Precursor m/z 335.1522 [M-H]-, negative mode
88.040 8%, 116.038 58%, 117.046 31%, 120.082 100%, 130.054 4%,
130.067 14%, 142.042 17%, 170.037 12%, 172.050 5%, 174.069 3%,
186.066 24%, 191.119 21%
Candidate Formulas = C14H23F3N4S (-0.2 ppm), C19H20N4O2 (+2.5 ppm), C16H24N4O2S (-7.5 ppm), C10H23F3N4O5 (-7.7 ppm), C13H25ClN4O4 (+9.1 ppm); 43 CHNOPSFCl formulas within 10 ppm
Formula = C19H20N4O2
Smiles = CCc1ccccc1NC(=O)CN(C)C(=O)c1ccc2[nH]cnc2c1
Instrument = Bruker timsTOF Pro 2
Collision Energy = 60 eV
Ccs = 185.0
